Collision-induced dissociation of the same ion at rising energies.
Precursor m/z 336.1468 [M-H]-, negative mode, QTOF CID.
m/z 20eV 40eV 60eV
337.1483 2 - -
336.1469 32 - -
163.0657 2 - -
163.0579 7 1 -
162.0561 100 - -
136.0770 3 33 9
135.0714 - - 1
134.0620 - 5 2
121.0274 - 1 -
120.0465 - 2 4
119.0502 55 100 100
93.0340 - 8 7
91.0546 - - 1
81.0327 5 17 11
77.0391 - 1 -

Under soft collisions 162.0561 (C9H8NO2-) leads; under hard collisions 119.0502 (C8H7O-) leads.
Which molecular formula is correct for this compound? C18H19N5O2
SMILES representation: CC(NC(=O)Nc1cnn(Cc2ccccn2)c1)c1cccc(O)c1
Best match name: 1-[1-(3-hydroxyphenyl)ethyl]-3-{1-[(pyridin-2-yl)methyl]-1H-pyrazol-4-yl}urea
